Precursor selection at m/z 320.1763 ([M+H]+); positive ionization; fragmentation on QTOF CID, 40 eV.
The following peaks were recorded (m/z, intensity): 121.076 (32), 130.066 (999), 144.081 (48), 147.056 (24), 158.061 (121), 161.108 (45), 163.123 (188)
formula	C20H21N3O
name	2-(1H-indol-3-yl)-N-[2-(pyrrolidin-1-yl)phenyl]acetamide
smiles	O=C(Cc1c[nH]c2ccccc12)Nc1ccccc1N1CCCC1
